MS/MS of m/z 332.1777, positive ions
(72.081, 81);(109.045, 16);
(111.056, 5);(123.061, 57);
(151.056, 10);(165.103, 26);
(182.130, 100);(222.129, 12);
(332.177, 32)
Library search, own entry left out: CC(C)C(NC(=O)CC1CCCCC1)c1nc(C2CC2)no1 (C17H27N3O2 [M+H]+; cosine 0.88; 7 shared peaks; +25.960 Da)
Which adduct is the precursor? [M+H]+
Exact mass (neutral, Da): 331.1696
Possible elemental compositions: C18H22FN3O2 (+2.5 ppm), C16H27FNO3P (-2.5 ppm), C13H22F5N3O (+6.4 ppm), C15H26FN3O2S (-7.7 ppm), C8H26FN9S2 (-9.8 ppm); 38 CHNOPSFCl formulas within 10 ppm
Formula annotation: C18H22FN3O2
Any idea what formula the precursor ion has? C18H23FN3O2+
Peak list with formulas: 222.129 C13H17FNO+, 151.056 C9H8FO+, 123.061 C8H8F+, 109.045 C7H6F+, 72.081 C4H10N+
Which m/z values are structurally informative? 109.045 = fluorobenzyl
Proposed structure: CC(C)C(NC(=O)CCc1ccc(F)cc1)c1nc(C2CC2)no1
MS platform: Bruker timsTOF Pro 2
CE: 20 eV
Collision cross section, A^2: 174.2
